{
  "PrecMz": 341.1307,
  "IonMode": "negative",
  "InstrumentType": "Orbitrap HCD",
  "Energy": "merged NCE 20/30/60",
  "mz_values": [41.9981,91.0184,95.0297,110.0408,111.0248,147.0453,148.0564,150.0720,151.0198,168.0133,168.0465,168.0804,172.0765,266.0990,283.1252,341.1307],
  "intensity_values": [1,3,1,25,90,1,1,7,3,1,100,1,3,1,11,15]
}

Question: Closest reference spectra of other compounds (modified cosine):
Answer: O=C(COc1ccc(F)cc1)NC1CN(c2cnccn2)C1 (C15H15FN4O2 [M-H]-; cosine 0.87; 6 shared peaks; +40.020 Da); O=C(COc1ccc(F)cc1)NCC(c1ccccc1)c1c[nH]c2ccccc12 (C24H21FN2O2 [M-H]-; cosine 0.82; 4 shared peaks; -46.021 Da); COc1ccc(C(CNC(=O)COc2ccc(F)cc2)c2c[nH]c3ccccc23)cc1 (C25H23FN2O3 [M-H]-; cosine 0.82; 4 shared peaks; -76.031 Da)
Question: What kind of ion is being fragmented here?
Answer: [M-H]-
Question: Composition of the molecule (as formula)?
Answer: C19H19FN2O3
Question: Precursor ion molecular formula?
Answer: C19H18FN2O3-
Question: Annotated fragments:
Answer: 283.1252 C17H16FN2O-; 168.0465 C8H7FNO2-; 150.0720 C9H9FN-; 111.0248 C6H4FO-; 91.0184 C6H3O-
Question: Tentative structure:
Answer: O=C(COc1ccc(F)cc1)NC1CCC(=O)NC1c1ccccc1
